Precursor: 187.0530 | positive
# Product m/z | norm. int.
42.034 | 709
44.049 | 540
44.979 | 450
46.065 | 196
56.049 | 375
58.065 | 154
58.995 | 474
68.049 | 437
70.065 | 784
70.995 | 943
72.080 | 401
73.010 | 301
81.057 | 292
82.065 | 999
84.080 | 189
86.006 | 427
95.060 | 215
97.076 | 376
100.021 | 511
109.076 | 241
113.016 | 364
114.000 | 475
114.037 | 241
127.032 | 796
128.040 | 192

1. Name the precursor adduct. [M+H]+
2. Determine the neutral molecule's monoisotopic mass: 186.0463
3. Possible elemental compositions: C5H12FO4P (0.0 ppm), C4H8F2N2O4 (+2.7 ppm), C7H10N2O2S (-3.1 ppm), C5H4F2N6 (-4.4 ppm); 5 CHNOPSFCl formulas within 5 ppm
4. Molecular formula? C7H10N2O2S
5. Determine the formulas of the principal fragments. 127.032 C5H7N2S+, 100.021 C4H6NS+, 70.065 C4H8N+, 44.049 C2H6N+, 42.034 C2H4N+
6. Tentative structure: CN(C)C(C(=O)O)c1cscn1
7. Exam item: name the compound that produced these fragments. 2-(dimethylamino)-2-(1,3-thiazol-4-yl)acetic acid
8. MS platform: Orbitrap ID-X
9. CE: NCE 60%
